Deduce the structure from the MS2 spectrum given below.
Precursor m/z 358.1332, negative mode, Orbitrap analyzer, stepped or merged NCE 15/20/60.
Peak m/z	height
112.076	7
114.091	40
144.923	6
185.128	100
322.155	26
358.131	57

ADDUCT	[M+Cl]-
FORMULA	C16H22FN3O3
SMILES	CCNC(=O)NC1CCCC(OC(=O)Nc2ccc(F)cc2)C1
